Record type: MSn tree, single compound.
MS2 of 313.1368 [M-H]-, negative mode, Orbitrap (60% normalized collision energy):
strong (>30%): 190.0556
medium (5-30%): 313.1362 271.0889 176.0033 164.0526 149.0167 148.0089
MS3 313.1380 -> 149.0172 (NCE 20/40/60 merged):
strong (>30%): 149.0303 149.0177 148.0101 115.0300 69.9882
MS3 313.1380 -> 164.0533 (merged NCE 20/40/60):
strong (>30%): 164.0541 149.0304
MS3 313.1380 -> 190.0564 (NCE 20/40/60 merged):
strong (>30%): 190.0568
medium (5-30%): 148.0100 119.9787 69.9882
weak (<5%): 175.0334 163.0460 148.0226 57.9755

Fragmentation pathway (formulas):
C18H21N2OS- -(C11H16O)-> C7H5N2S-
C18H21N2OS- -(C9H11NO)-> C9H10NS-
C18H21N2OS- -(C8H11O)-> C10H10N2S-
Formula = C18H22N2OS
Smiles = N#Cc1c(NC(=O)C2CC3CCC2C3)sc2c1CCC(C)C2
